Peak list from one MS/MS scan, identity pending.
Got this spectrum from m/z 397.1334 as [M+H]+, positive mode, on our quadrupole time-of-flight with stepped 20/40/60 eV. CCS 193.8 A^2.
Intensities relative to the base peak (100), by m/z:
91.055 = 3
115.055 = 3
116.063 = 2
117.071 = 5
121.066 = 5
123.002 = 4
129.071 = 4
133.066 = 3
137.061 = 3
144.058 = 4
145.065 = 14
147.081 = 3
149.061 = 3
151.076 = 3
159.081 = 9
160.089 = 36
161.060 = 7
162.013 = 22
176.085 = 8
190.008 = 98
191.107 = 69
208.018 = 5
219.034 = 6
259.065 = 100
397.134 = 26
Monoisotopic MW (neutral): 396.1256
Formula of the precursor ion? C20H21N4O3S+
Exercise: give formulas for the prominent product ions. 259.065 C12H11N4OS+; 191.107 C12H15O2+; 190.008 C8H4N3OS+; 162.013 C7H4N3S+; 145.065 C10H9O+
What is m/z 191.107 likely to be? C12H15O2+
Precursor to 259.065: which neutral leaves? C8H10O2
Which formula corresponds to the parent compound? C20H20N4O3S
Unsaturation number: 13
Substructure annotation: amide; methoxy; benzene ring; pyrrolidine; thiazole; pyrimidine
Compound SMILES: COc1ccc(C2CCCN2C(=O)c2csc(-c3ncccn3)n2)cc1OC
